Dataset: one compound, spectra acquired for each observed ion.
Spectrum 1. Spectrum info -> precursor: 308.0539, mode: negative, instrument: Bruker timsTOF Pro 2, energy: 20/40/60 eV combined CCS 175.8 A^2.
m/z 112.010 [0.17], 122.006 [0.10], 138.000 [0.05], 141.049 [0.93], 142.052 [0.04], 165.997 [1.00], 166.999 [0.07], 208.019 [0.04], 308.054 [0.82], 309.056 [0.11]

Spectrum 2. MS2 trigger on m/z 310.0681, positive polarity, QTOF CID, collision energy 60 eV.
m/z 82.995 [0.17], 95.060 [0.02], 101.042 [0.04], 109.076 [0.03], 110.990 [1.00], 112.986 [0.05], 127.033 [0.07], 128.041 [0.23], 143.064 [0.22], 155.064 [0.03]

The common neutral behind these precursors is 309.0612 from 308.0539 as [M-H]-; 309.0608 from 310.0681 as [M+H]+.
FORMULA	C13H15N3O2S2
FRAGMENTS	from the [M+H]+ precursor, 143.064 C6H11N2S+; 128.041 C5H8N2S+; 127.033 C5H7N2S+; 110.990 C5H3OS+; 82.995 C4H3S+
SMILES	CCc1nc(NC(=O)CNC(=O)c2ccsc2)sc1C
